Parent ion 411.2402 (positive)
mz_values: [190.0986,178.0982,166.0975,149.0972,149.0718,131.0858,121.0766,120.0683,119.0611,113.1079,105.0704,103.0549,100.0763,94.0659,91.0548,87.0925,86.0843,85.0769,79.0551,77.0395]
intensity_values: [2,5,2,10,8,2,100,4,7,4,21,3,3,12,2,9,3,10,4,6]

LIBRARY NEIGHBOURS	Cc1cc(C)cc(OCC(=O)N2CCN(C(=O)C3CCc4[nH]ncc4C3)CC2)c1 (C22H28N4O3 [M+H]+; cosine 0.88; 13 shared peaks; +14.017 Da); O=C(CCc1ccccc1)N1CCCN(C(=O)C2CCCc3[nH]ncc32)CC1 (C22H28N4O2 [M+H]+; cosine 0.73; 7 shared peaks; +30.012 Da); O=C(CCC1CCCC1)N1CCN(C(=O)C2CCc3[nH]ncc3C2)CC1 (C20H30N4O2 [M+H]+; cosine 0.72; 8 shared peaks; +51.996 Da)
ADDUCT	[M+H]+
CANDIDATE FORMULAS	C23H30N4O3 (+2.8 ppm), C20H34N4O3S (-5.5 ppm), C13H31ClF4N8 (+8.0 ppm), C11H27F5N10O (+9.7 ppm); 69 CHNOPSFCl formulas within 10 ppm
FORMULA	C23H30N4O3
SMILES	Cc1cc(C)ccc1OC(C)C(=O)N1CCN(C(=O)C2CCc3[nH]ncc3C2)CC1
NAME	2-(2,4-dimethylphenoxy)-1-[4-(4,5,6,7-tetrahydro-1H-indazole-5-carbonyl)piperazin-1-yl]propan-1-one
INSTRUMENT	Bruker timsTOF Pro 2
COLLISION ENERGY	60 eV
CCS	188.4
